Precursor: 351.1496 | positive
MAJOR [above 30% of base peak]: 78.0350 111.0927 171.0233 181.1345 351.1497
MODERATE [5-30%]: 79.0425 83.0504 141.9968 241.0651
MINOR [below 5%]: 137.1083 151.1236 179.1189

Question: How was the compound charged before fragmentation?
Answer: [M+H]+
Question: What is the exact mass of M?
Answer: 350.1413
Question: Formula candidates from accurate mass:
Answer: C16H22N4O3S (+3.0 ppm), C14H19FN8S (-4.1 ppm), C14H24FN2O5P (+4.7 ppm), C15H26O7S (+6.9 ppm); 70 CHNOPSFCl formulas within 10 ppm
Question: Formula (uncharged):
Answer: C16H22N4O3S
Question: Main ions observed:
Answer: 241.0651 C10H13N2O3S+, 181.1345 C10H17N2O+, 141.9968 C5H4NO2S+, 111.0927 C6H11N2+, 78.0350 C5H4N+
Question: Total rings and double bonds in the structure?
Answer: 8
Question: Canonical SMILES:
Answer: Cc1nn(C)c(C)c1C1OCCC1CNS(=O)(=O)c1cccnc1
Question: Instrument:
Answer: Bruker timsTOF Pro 2
Question: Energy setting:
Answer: 20/40/60 eV combined
Question: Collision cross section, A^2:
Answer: 177.3
